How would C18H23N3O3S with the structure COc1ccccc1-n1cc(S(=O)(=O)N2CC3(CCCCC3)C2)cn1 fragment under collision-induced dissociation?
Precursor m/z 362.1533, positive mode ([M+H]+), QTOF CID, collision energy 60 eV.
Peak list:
174.0796  100 "C10H10N2O+", 160.0651  30, 159.0560  55 "C9H7N2O+", 158.0487  99 "C9H6N2O+", 145.0767  33 "C9H9N2+", 142.0533  29, 134.0606  62, 130.0514  42, 120.0450  100, 115.0546  35, 91.0546  31 "C7H7+", 77.0388  39 "C6H5+"
